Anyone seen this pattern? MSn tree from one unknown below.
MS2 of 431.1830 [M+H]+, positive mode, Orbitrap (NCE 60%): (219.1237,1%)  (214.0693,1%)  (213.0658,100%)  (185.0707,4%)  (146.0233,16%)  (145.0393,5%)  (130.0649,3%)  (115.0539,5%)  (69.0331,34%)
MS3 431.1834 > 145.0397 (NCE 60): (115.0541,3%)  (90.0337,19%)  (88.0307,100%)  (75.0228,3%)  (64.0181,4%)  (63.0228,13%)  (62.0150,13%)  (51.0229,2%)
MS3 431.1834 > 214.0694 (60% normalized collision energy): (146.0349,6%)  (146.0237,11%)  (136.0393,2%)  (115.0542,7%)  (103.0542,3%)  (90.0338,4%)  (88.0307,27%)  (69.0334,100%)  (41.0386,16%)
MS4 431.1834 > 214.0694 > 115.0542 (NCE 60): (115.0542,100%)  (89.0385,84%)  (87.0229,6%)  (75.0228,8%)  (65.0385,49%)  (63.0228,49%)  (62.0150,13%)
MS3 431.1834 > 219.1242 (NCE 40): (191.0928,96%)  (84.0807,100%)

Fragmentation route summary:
C23H23N6O3+ -(C15H18N4O2)-> C8H5N2O+
C23H23N6O3+ -(C12H8N2O2)-> C11H15N4O+
- Molecular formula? C23H22N6O3
- Class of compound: Azoles / Oxadiazoles
- Proposed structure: O=C(c1ccc(-c2noc(C3CC3)n2)cc1)N1CCCN(c2nc3ncccc3o2)CC1
- Identified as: 1-[4-(5-CYCLOPROPYL-1,2,4-OXADIAZOL-3-YL)BENZOYL]-4-{[1,3]OXAZOLO[4,5-B]PYRIDIN-2-YL}-1,4-DIAZEPANE
